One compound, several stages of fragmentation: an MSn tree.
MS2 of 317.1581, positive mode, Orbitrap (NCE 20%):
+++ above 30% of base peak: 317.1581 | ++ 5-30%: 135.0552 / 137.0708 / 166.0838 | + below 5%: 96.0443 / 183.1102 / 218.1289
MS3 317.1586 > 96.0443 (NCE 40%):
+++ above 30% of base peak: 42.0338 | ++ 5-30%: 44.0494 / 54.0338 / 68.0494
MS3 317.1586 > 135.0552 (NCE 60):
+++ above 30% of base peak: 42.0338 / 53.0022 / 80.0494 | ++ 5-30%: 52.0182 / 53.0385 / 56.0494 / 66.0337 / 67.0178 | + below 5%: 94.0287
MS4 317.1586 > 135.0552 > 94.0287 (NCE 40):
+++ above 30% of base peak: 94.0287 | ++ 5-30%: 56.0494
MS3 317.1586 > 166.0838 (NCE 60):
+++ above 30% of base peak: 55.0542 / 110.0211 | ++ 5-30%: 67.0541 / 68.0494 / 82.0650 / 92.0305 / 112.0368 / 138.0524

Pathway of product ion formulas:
C14H20F3N4O+ -(C9H14F3N3)-> C5H6NO+
C14H20F3N4O+ -(C7H13F3N2)-> C7H7N2O+ -(C2H3N)-> C5H4NO+
C14H20F3N4O+ -(C7H9N3O)-> C7H11F3N+
Question: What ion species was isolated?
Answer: [M+H]+
Question: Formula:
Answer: C14H19F3N4O
Question: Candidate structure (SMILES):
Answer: Cc1ncc(C(=O)NC2CCCN(CC(F)(F)F)C2)c(C)n1
